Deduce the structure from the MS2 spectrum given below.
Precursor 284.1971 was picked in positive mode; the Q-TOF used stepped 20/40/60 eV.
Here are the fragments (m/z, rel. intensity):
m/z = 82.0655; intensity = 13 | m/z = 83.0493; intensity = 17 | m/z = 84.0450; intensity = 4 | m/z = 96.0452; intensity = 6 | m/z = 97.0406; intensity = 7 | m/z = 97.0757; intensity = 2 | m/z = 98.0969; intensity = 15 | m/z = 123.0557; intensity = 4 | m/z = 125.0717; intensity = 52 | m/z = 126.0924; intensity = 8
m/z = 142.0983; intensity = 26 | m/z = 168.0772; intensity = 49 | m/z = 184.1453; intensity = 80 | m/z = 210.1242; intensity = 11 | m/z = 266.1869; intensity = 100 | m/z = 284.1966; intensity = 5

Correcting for [M+H]+, the parent compound comes out at 284.1971 - 1.0073 = 283.1898 Da.
Q: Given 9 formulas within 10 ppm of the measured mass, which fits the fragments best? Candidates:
C14H25N3O3 +0.8 ppm, 100%
C8H26N7O2P +4.5 ppm, 52%
C12H24F3N3O +9.5 ppm, 44%
Formula C14H25N3O3 matches the most product ion signal (+0.8 ppm, 4 rings plus double bonds).
Main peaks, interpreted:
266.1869 C14H24N3O2+, loss of water (H2O)
184.1453 C9H18N3O+, loss of C5H8O2
168.0772 C7H10N3O2+, loss of C7H16O
142.0983 C6H12N3O+, loss of C8H14O2
125.0717 C6H9N2O+, loss of C8H17NO2
98.0969 C6H12N+, loss of C8H14N2O3
83.0493 C5H7O+, loss of C9H19N3O2
Pieces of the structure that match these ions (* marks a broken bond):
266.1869 *C(C)(C)CC(=O)N1CCC2C(C1)NC(=O)N2C(C)C
184.1453 *N1CCC2C(C1)NC(=O)N2C(C)C
168.0772 *C(=O)N1CCC2C(C1)NC(=O)N2*
142.0983 *N1CCC2C(C1)NC(=O)N2*
Hit: (3aR,7aS)-5-(3-hydroxy-3-methylbutanoyl)-1-(propan-2-yl)-octahydro-1H-imidazo[4,5-c]pyridin-2-one, C14H25N3O3, CC(C)N1C(=O)NC2CN(C(=O)CC(C)(C)O)CCC21
